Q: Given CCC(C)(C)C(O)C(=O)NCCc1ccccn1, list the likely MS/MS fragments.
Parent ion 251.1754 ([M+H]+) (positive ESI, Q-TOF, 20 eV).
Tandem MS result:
106.0654 48.1 (C7H8N+); 123.0921 51.3 (C7H11N2+); 133.0762 9.3 (C8H9N2+)
149.0715 5.9 (C8H9N2O+); 251.1757 100.0 (C14H23N2O2+)
